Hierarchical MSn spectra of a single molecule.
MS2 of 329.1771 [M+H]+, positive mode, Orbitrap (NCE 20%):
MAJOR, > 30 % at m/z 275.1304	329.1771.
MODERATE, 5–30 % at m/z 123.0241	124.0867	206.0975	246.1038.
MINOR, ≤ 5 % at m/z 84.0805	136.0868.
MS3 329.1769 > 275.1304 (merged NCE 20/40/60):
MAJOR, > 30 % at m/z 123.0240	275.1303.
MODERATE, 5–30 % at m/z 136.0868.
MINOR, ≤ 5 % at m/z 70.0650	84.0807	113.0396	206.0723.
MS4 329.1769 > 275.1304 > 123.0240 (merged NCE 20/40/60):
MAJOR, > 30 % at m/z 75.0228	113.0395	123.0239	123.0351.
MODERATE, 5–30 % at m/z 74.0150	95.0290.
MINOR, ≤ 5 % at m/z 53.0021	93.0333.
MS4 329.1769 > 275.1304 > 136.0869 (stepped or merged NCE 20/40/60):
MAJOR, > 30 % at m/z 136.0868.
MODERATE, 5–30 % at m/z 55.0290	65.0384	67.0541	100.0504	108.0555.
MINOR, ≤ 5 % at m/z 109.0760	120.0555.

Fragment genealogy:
C18H22FN4O+ -(C4H6)-> C14H16FN4O+ -(C7H12N4)-> C7H4FO+
C18H22FN4O+ -(C4H6)-> C14H16FN4O+ -(C7H6FNO)-> C7H10N3+
Question: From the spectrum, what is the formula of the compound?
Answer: C18H21FN4O
Question: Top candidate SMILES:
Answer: O=C(c1ccccc1F)N1CCCCC1c1nncn1CC1CC1
Question: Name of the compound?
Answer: 2-[4-(CYCLOPROPYLMETHYL)-4H-1,2,4-TRIAZOL-3-YL]-1-(2-FLUOROBENZOYL)PIPERIDINE
